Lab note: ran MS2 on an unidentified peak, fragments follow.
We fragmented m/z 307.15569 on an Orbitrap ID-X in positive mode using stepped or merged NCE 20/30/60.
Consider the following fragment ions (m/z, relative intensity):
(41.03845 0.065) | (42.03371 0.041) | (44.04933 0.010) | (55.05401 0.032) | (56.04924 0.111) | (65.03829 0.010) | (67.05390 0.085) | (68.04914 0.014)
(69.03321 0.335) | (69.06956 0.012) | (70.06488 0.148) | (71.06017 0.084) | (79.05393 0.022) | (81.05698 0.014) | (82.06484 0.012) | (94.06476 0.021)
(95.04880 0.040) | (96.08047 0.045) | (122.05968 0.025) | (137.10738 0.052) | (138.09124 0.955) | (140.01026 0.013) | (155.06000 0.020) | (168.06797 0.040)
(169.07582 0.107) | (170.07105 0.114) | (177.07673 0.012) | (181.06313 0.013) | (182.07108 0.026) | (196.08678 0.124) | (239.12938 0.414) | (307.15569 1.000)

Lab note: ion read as [M+H]+, so M = 307.15569 - 1.0073 = 306.1484 Da.
14 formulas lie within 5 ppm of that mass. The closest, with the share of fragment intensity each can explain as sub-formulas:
C18H18N4O +1.2 ppm, 100%
C8H16F2N10O +2.5 ppm, 99%
C15H19FN4O2 -2.6 ppm, 80%
C10H22N6O3S +3.3 ppm, 95%
C16H23N2O2P -4.2 ppm, 90%
Tied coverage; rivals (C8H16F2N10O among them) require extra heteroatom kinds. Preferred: C18H18N4O, +1.2 ppm, RDBE 12.
Explaining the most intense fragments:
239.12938 C14H15N4+, loss of C4H4O
196.08678 C12H10N3+, loss of C6H9NO
138.09124 C8H12NO+, loss of C10H7N3
70.06488 C4H8N+, loss of C14H11N3O
69.03321 C4H5O+, loss of C14H14N4
Pretty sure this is N#Cc1cnc2ccccc2c1N1CCN(C(=O)C2CC2)CC1 - formula checks out as C18H18N4O.
